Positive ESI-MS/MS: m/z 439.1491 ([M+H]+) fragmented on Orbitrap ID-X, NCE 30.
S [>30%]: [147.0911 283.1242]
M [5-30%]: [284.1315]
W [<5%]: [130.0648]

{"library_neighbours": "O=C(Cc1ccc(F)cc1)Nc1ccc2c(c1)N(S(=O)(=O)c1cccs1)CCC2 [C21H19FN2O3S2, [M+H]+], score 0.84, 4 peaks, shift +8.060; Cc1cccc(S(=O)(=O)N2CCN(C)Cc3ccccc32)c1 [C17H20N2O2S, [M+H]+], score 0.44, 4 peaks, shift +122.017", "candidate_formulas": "C13H28FN2O11P (+0.8 ppm), C24H23FN2O3S (+1.1 ppm), C23H22N2O7 (-2.0 ppm), C18H24FN6O2PS (+3.5 ppm); 128 CHNOPSFCl formulas within 5 ppm", "formula": "C24H23FN2O3S", "precursor_ion": "C24H24FN2O3S+", "fragments": "283.1242 C17H16FN2O+; 147.0911 C9H11N2+", "groups": "amide; aniline nitrogen; sulfonamide; benzene ring; aryl fluoride", "smiles": "Cc1ccc(S(=O)(=O)N2CCCc3cc(NC(=O)Cc4ccc(F)cc4)ccc32)cc1"}
